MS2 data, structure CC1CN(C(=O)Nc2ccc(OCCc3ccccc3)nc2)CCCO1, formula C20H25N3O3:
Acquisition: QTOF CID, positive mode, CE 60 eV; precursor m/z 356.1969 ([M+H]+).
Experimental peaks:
Peak m/z	77.0395	79.0553	103.0552	105.0705	119.0246	137.0352
RelativeIntensity	0.28	0.26	0.28	1.00	0.17	0.24
Ion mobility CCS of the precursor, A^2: 189.9
